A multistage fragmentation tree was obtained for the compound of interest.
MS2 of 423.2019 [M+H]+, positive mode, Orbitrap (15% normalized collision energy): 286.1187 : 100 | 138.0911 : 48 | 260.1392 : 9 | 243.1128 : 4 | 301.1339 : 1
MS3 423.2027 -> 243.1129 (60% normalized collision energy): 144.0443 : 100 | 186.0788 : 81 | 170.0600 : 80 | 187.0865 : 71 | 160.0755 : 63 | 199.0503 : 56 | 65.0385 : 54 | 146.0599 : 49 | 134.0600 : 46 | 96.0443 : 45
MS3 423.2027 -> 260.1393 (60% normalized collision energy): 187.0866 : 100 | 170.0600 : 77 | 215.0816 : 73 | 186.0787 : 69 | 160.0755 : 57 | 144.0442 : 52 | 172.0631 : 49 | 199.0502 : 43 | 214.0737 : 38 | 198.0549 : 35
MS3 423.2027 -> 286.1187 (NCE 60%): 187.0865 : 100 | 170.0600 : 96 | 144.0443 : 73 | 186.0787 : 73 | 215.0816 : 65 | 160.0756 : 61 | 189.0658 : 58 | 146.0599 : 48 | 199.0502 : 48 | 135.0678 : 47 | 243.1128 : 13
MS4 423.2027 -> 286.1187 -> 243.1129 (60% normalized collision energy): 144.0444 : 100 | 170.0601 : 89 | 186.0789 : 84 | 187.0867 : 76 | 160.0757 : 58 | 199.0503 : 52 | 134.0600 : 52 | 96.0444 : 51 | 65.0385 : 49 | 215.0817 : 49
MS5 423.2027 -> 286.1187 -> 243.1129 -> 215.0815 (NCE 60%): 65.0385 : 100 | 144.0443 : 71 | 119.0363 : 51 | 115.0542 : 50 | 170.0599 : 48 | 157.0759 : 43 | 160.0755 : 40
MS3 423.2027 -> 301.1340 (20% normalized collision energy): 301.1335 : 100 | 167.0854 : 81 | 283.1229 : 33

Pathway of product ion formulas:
C23H27N4O4+ -(C9H12N2O2)-> C14H15N2O2+
C23H27N4O4+ -(C9H9NO2)-> C14H18N3O2+
C23H27N4O4+ -(C8H11NO)-> C15H16N3O3+ -(CHNO)-> C14H15N2O2+ -(C2H4)-> C12H11N2O2+
Q: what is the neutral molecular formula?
C23H26N4O4
Predicted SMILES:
O(CC)c1ccc(-c2ccc(=O)n(CCNC(=O)Nc3cc(C)ccc3OC)n2)cc1
